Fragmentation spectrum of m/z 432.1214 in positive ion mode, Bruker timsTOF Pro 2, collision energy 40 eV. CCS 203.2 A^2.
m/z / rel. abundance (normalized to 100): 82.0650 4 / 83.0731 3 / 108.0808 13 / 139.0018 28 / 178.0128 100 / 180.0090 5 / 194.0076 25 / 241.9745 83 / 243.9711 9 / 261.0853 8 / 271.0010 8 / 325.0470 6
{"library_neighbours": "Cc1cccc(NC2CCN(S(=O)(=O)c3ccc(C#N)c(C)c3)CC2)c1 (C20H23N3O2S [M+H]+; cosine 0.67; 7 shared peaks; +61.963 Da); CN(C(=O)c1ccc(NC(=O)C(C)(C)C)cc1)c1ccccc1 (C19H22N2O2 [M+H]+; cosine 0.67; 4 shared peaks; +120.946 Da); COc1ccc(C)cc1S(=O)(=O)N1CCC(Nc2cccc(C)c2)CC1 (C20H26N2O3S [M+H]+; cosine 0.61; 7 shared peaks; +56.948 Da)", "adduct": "[M+H]+", "neutral_mass": "431.1137", "candidate_formulas": "C21H22FN3O2S2 (+0.9 ppm), C22H18N5O3P (-1.4 ppm), C14H24F6NO3PS (+5.2 ppm), C11H17F4N9O3S (+7.0 ppm); 228 CHNOPSFCl formulas within 10 ppm", "formula": "C21H22FN3O2S2", "fragments": "325.0470 C14H14FN2O2S2+; 241.9745 C9H5FNO2S2+; 178.0128 C9H5FNS+; 108.0808 C7H10N+; 82.0650 C5H8N+", "smiles": "Cc1ccccc1NC1CCN(S(=O)(=O)c2csc(-c3ccc(F)cc3)n2)CC1"}
